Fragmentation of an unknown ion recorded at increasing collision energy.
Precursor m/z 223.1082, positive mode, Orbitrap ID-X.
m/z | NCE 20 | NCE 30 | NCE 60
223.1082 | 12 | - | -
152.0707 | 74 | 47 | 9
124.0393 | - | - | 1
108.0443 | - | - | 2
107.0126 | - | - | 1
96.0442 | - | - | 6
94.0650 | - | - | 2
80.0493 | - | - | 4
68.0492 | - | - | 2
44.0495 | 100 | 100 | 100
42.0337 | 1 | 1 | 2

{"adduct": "[M+H]+", "fragments": "152.0707 C8H10NO2+, 44.0495 C2H6N+", "formula": "C11H14N2O3", "smiles": "CNCC(=O)Nc1ccc2c(c1)OCCO2", "name": "N-(2,3-dihydro-1,4-benzodioxin-6-yl)-2-(methylamino)acetamide"}
